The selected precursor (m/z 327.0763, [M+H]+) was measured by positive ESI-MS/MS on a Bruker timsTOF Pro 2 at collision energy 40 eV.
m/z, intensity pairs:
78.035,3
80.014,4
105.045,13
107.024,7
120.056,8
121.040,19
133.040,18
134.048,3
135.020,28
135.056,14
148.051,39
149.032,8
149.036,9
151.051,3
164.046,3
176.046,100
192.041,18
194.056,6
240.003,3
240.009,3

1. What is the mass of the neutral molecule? 326.0685
2. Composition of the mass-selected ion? C12H15N4O5S+
3. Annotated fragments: 176.046 C8H6N3O2+; 148.051 C7H6N3O+; 120.056 C6H6N3+
4. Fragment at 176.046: C8H6N3O2+
5. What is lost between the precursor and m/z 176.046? C4H9NO3S
6. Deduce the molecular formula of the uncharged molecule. C12H14N4O5S
7. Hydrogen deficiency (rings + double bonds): 8
8. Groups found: alcohol, sulfonamide, pyridine, pyrimidine
9. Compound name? 6-[(3-hydroxy-3-methylazetidin-1-yl)sulfonyl]-1-methyl-1H,2H,3H,4H-pyrido[2,3-d]pyrimidine-2,4-dione
10. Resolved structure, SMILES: Cn1c(=O)[nH]c(=O)c2cc(S(=O)(=O)N3CC(C)(O)C3)cnc21
